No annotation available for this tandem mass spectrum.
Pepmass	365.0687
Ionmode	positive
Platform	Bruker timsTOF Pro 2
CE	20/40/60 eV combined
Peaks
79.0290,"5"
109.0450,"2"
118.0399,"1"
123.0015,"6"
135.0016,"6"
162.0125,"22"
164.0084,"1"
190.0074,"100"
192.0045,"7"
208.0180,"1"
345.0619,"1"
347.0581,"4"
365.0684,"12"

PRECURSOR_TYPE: [M+H]+. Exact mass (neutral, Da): 364.0606. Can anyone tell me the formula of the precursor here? C16H12F3N4OS+. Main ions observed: 347.0581 C16H10F3N4S+, 190.0074 C8H4N3OS+, 162.0125 C7H4N3S+, 79.0290 C4H3N2+. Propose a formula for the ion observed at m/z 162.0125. C7H4N3S+. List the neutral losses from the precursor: H2O (water) to 347.0581. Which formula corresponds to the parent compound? C16H11F3N4OS. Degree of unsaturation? 12. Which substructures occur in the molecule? amide, benzene ring, thiazole, trifluoromethyl. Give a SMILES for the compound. Cc1ccc(NC(=O)c2csc(-c3cnccn3)n2)cc1C(F)(F)F.
